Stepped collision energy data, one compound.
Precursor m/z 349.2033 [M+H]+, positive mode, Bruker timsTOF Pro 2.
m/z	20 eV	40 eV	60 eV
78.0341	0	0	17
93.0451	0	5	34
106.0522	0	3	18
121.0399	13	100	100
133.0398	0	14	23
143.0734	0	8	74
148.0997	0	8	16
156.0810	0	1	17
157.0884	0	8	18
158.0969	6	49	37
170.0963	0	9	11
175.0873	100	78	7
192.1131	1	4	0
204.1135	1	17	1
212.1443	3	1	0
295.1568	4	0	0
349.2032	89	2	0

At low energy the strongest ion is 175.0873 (C10H11N2O+), but at high energy 121.0399 (C6H5N2O+) outgrows it.
Question: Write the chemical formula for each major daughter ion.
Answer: 204.1135 C11H14N3O+, 175.0873 C10H11N2O+, 158.0969 C11H12N+, 157.0884 C11H11N+, 156.0810 C11H10N+, 148.0997 C9H12N2+, 143.0734 C10H9N+, 133.0398 C7H5N2O+
Question: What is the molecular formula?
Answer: C21H24N4O
Question: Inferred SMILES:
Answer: Cc1ccc2c(CCNC(=O)c3ccc(NCC4CC4)nc3)c[nH]c2c1
